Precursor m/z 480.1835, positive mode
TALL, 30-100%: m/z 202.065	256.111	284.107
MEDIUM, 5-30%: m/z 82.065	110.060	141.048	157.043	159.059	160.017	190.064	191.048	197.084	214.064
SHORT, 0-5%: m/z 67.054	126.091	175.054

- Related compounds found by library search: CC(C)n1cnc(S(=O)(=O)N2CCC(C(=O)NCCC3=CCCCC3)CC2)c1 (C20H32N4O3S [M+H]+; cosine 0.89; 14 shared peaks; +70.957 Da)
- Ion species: [M+H]+
- What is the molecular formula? C22H30ClN5O3S
- Name: 1-(3-CHLOROPHENYL)-4-(1-{[1-(PROPAN-2-YL)-1H-IMIDAZOL-4-YL]SULFONYL}PIPERIDINE-4-CARBONYL)PIPERAZINE
- Identify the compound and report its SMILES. N1(S(=O)(=O)c2cn(C(C)C)cn2)CCC(C(=O)N2CCN(c3cccc(Cl)c3)CC2)CC1
- Which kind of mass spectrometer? Orbitrap ID-X
- Collision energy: NCE 45
